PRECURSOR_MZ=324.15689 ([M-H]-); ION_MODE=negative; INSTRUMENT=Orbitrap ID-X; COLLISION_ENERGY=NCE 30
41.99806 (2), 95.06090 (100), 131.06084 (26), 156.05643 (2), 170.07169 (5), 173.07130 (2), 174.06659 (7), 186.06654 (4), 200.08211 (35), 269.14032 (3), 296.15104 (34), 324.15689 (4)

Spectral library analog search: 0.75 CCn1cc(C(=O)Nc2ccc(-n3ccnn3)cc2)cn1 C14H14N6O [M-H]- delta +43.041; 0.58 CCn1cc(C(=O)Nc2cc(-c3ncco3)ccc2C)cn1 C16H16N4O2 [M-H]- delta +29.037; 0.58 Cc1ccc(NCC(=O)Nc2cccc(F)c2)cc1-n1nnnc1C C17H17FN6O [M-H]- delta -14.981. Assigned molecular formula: C16H19N7O. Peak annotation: 95.06090 C5H7N2-. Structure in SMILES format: Cc1cc(C)n(CCNC(=O)c2ccc(C)c(-n3cnnn3)c2)n1. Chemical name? EiM08-40251.
